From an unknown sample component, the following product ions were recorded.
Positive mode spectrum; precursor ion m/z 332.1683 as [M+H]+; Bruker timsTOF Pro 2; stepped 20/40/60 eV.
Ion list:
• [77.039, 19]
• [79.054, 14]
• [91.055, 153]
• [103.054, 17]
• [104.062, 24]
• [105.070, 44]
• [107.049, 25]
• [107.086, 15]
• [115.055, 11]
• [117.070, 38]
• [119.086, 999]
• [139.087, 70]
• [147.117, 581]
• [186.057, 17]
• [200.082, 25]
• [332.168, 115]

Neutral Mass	331.1606
Precursor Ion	C19H26NO2S+
Fragments	147.117 C11H15+; 119.086 C9H11+; 117.070 C9H9+; 105.070 C8H9+; 91.055 C7H7+
Diagnostic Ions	91.055 = benzyl/tropylium
Formula	C19H25NO2S
Rdbe	8
Groups	secondary amine, benzene ring
Smiles	CC(Cc1ccc(C)cc1C)NCc1ccc(S(C)(=O)=O)cc1
